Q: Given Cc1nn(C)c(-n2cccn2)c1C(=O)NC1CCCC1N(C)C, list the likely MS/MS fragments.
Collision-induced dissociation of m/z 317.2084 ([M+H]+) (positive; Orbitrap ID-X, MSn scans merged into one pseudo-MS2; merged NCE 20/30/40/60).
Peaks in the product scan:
"MZ","norm. int.","Ion"
"42.034","66","C2H4N+"
"52.018","23","C3H2N+"
"67.054","149","C5H7+"
"69.045","36","C3H5N2+"
"81.021","47","C4H3NO+"
"81.045","26",""
"92.037","23","C5H4N2+"
"93.045","34","C5H5N2+"
"105.045","29","C6H5N2+"
"108.056","23","C5H6N3+"
"112.112","27","C7H14N+"
"134.071","35","C7H8N3+"
"137.071","162","C7H9N2O+"
"144.056","71","C8H6N3+"
"145.063","23","C8H7N3+"
"162.066","70","C8H8N3O+"
"188.093","266","C9H10N5+"
"189.077","1000","C9H9N4O+"
"272.151","856","C14H18N5O+"
"317.208","233","C16H25N6O+"
